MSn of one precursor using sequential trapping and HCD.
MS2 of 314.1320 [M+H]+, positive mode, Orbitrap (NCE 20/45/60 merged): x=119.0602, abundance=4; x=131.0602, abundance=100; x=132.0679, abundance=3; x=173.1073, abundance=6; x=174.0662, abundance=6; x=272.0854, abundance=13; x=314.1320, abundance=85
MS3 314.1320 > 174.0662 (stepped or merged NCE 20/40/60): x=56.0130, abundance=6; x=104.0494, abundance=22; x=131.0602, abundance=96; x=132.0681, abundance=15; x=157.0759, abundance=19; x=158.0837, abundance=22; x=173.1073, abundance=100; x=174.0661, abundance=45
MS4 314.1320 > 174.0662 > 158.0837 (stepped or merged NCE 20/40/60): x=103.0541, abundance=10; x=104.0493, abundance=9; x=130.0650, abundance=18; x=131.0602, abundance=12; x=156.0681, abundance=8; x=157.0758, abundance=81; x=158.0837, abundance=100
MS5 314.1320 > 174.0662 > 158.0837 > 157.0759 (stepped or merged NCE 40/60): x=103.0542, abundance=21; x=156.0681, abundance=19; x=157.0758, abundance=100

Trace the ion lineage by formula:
C17H20N3OS+ -(C8H12S)-> C9H8N3O+
{"formula": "C17H19N3OS", "smiles": "CC(C)n1cnc2cc(CNC(=O)Cc3ccsc3)ccc21", "name": "N-{[1-(PROPAN-2-YL)-1H-1,3-BENZODIAZOL-5-YL]METHYL}-2-(THIOPHEN-3-YL)ACETAMIDE"}
